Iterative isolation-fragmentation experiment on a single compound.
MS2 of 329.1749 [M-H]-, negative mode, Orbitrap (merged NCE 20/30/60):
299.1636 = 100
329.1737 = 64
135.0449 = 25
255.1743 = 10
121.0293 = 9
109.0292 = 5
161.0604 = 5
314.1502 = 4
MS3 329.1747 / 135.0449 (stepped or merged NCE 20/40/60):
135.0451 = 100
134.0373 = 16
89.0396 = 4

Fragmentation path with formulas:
C20H25O4-, minus C12H18O2 gives C8H7O2-
Q: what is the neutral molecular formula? C20H26O4. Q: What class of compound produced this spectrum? Linear diarylheptanoids. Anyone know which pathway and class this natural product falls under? Shikimates and Phenylpropanoids; Diarylheptanoids; Linear diarylheptanoids. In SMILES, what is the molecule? COc1cc(CCC(O)CC(O)CCc2ccccc2)ccc1O. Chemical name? 1-(4-hydroxy-3-methoxyphenyl)-7-phenylheptane-3,5-diol.
